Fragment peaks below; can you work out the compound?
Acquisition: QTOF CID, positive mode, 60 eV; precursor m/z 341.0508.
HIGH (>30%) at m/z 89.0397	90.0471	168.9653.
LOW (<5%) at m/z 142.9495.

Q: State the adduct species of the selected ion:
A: [M+H]+
Q: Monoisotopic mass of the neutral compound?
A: 340.0423
Q: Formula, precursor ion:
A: C14H18BrN2O3+
Q: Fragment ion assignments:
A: 168.9653 C7H6Br+, 90.0471 C7H6+, 89.0397 C7H5+
Q: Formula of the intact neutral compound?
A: C14H17BrN2O3
Q: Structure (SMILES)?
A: O=C(O)CNC(=O)CN(Cc1cccc(Br)c1)C1CC1
Q: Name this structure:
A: 2-(2-{[(3-bromophenyl)methyl](cyclopropyl)amino}acetamido)acetic acid
